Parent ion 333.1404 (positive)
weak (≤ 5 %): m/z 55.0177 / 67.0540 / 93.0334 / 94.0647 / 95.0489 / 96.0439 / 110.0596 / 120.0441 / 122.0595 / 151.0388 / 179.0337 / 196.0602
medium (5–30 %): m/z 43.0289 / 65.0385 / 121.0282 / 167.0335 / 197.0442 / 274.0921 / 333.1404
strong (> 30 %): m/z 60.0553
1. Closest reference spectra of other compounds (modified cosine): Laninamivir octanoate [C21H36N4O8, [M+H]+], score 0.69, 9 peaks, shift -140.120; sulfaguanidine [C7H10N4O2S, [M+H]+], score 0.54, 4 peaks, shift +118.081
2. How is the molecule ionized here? [M+H]+
3. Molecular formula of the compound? C12H20N4O7
4. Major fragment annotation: 274.0921 C11H16NO7+, 197.0442 C9H9O5+, 179.0337 C9H7O4+, 167.0335 C8H7O4+, 96.0439 C5H6NO+, 60.0553 CH6N3+, 43.0289 CH3N2+
5. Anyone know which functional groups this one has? carboxylic acid, amide, alcohol, guanidine
6. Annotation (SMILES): CC(=O)NC1C(N=C(N)N)C=C(C(=O)O)OC1C(O)C(O)CO
7. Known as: Zanamivir
8. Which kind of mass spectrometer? Orbitrap ID-X, MSn scans merged into one pseudo-MS2
9. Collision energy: stepped or merged NCE 20/30/40/60
